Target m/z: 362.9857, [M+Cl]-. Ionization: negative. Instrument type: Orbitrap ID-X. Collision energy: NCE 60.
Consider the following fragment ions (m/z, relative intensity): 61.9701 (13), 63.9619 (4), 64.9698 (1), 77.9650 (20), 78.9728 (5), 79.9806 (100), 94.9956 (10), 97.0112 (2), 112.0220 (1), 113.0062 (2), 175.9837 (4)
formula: C10H11F3N2O3S2
smiles: c1(CC(=O)NC2(C(F)(F)F)CC2)ccc(S(N)(=O)=O)s1
